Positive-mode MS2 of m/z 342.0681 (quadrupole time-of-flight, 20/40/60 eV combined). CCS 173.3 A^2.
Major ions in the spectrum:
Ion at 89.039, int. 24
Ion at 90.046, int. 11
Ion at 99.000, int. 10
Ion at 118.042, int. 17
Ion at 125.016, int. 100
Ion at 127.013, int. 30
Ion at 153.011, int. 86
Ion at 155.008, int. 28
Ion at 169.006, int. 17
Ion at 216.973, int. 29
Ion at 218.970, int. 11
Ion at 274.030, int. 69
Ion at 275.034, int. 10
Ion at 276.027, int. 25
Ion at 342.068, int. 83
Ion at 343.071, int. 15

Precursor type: [M+H]+
Monoisotopic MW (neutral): 341.0601
Formula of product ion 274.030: C11H13ClNO3S+
Assign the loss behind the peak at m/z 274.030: C3H4N2
Characteristic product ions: 125.016 = chlorobenzyl
Assigned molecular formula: C14H16ClN3O3S
IHD? 8
Key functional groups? sulfonamide; benzene ring; pyrazole; aryl chloride
Which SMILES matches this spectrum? CN(CCn1cccn1)S(=O)(=O)c1cc(Cl)cc2c1OCC2
